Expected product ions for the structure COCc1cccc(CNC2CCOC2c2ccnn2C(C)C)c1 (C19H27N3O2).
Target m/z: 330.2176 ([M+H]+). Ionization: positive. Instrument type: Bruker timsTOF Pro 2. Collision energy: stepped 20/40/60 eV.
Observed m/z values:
Intense (>30%):
105.0708 [C8H9+]; 330.2187 [C19H28N3O2+]
Moderate (5-30%):
77.0396 [C6H5+]; 79.0552 [C6H7+]; 103.0551 [C8H7+]; 135.0813 [C9H11O+]; 268.1818 [C17H22N3+]; 270.1610 [C16H20N3O+]; 298.1922 [C18H24N3O+]
Faint (<5%):
81.0457 [C4H5N2+]; 123.0924 [C7H11N2+]; 209.1084; 238.1350 [C15H16N3+]; 280.1816 [C18H22N3+]
Collision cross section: 185.5
